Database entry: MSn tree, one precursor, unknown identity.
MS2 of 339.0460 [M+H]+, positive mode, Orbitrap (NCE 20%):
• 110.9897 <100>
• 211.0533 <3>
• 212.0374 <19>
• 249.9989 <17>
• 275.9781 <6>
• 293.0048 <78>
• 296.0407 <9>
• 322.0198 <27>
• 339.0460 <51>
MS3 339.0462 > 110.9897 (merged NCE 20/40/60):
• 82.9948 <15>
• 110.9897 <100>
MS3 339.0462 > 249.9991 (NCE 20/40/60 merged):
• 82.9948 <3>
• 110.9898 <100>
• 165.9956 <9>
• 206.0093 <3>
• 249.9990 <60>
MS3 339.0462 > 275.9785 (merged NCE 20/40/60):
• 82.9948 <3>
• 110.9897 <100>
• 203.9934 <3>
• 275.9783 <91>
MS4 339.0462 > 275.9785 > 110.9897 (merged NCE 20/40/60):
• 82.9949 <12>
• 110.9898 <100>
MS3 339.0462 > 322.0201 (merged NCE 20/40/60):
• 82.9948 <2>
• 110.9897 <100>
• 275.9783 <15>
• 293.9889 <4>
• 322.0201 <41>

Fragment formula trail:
C14H15N2O4S2+ -(C9H12N2O3S)-> C5H3OS+
C14H15N2O4S2+ -(C3H7NO2)-> C11H8NO2S2+
C14H15N2O4S2+ -(C2H9NO)-> C12H6NO3S2+ -(C7H3NO2S)-> C5H3OS+
C14H15N2O4S2+ -(H3N)-> C14H12NO4S2+
Formula	C14H14N2O4S2
Smiles	CCOC(=O)c1c(NC(=O)c2cccs2)sc(C(N)=O)c1C
